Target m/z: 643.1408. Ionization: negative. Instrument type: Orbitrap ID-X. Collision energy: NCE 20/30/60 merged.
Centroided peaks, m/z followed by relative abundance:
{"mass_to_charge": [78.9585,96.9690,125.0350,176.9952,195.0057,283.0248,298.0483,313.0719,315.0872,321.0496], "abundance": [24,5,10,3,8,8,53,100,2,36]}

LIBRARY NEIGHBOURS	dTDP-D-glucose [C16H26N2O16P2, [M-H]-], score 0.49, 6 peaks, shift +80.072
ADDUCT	[M+Cl]-
NEUTRAL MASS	608.1741
CANDIDATE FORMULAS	C16H38ClFN6O11S2 (+0.2 ppm), C37H34ClO2PS (+1.4 ppm), C20H36ClF3O15 (+3.2 ppm), C27H33ClF4N2O5S (-3.4 ppm), C28H32O15 (-4.5 ppm); 469 CHNOPSFCl formulas within 5 ppm
FORMULA	C28H32O15
FRAGMENTS	313.0719 C17H13O6-; 298.0483 C16H10O6-
NP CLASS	Shikimates and Phenylpropanoids / Isoflavonoids / Isoflavones
SMILES	c1oc2cc(OC3OC(COC4OCC(O)C(O)C4O)C(O)C(O)C3O)c(OC)c(O)c2c(=O)c1-c1ccc(OC)cc1
NAME	Kakkalide
MAIN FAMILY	Fabaceae
